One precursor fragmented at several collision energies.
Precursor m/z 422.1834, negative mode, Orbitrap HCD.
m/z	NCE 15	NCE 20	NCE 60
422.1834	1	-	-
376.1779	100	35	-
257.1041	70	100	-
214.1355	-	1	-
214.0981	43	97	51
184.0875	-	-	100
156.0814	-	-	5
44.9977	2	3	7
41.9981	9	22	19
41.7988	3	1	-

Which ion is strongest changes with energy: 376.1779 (C21H22N5O2-) at the low end, 184.0875 (C11H10N3-) at the high end.
Adduct: [M+HCOO]-
Fragments: 376.1779 C21H22N5O2-, 257.1041 C13H13N4O2-, 214.0981 C12H12N3O-, 184.0875 C11H10N3-, 41.9981 CNO-
Formula: C21H23N5O2
Smiles: c1(CCNC(=O)Nc2cccc(-c3n[nH]c4c3COCC4)c2)ccncc1C
